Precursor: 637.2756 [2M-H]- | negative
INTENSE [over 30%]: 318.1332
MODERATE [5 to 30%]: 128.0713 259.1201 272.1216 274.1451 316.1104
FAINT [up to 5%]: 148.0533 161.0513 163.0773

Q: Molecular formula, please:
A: C17H21NO5
Q: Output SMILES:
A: COc1ccc2c(c1)CC(C(=O)N1CCCC(C(=O)O)C1)CO2
Q: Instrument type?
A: Bruker timsTOF Pro 2
Q: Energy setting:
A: stepped 20/40/60 eV
Q: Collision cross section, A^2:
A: 239.3
